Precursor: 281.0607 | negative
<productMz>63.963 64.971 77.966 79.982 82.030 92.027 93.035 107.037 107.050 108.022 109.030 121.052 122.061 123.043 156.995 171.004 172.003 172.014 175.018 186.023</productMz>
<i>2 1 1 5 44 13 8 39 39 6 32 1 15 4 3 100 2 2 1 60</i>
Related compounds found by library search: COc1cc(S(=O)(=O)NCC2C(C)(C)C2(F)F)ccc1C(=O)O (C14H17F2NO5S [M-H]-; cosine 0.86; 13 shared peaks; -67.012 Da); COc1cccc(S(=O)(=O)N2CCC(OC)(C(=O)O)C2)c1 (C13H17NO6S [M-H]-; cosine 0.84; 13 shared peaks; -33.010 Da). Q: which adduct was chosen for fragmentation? [M-H]-. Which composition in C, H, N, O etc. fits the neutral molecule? C12H14N2O4S. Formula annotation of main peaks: 186.023 C7H8NO3S-; 107.050 C7H7O-; 93.035 C6H5O-; 92.027 C6H4O-; 82.030 C4H4NO-. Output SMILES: COc1cccc(S(=O)(=O)NCc2ocnc2C)c1. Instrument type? Bruker timsTOF Pro 2. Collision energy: 40 eV. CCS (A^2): 162.3.
